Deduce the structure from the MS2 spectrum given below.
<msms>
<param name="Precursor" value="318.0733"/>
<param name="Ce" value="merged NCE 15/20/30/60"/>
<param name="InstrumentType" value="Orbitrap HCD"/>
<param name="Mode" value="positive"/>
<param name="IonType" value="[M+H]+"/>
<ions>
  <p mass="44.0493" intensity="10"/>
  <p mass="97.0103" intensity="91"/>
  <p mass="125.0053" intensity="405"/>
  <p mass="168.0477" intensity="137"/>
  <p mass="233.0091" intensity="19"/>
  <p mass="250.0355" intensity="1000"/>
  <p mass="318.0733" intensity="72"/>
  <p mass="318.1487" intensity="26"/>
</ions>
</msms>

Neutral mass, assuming [M+H]+: 318.0733 - 1.0073 = 317.0660 Da.
Candidates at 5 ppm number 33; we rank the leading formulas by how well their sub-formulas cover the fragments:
C10H18F2NO4PS -0.6 ppm, 100%
C9H14F3N3O4S +1.0 ppm, 100%
C15H15N3OS2 +1.2 ppm, 100%
C12H16FN3O2S2 -2.4 ppm, 99%
C13H20NO2PS2 -4.0 ppm, 99%
Rather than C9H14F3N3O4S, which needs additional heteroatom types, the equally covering C15H15N3OS2 is selected (+1.2 ppm, RDBE 10).
Identify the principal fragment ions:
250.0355 C12H12NOS2+, loss of C3H4N2
168.0477 C8H10NOS+, loss of C7H6N2S
125.0053 C6H5OS+, loss of C9H11N3S
97.0103 C5H5S+, loss of C10H11N3OS
Matched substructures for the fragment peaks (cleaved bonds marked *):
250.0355 *C(CNC(=O)c1cc(C)cs1)c1ccsc1
168.0477 *C(*)CNC(=O)c1cc(C)cs1
125.0053 *C(=O)c1cc(C)cs1
97.0103 *c1cc(C)cs1
The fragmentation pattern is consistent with Cc1csc(C(=O)NCC(c2ccsc2)n2cccn2)c1, formula C15H15N3OS2.
